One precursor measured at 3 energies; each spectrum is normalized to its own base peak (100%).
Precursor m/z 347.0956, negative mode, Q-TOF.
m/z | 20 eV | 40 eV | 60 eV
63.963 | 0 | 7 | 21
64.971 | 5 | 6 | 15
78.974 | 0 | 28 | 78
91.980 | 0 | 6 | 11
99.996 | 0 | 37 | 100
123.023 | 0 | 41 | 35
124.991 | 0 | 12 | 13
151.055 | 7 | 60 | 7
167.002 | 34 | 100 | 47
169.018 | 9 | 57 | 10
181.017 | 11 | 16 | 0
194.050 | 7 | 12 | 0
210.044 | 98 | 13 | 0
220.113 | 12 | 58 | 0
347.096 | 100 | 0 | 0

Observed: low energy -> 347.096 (C13H20ClN4O3S-) base peak; high energy -> 99.996 (C4H3ClN-) base peak.
- Anyone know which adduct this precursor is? [M-H]-
- Can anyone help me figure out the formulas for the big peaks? 220.113 C8H18N3O2S-, 210.044 C9H9ClN3O-, 194.050 C9H9ClN3-, 181.017 C8H6ClN2O-, 169.018 C7H6ClN2O-, 167.002 C7H4ClN2O-, 151.055 C4H11N2O2S-, 124.991 C5H2ClN2-
- Assigned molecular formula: C13H21ClN4O3S
- Resolved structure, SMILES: CCN(CC)S(=O)(=O)N1CCN(C(=O)c2cc(Cl)c[nH]2)CC1
- Which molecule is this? 4-(4-chloro-1H-pyrrole-2-carbonyl)-N,N-diethylpiperazine-1-sulfonamide
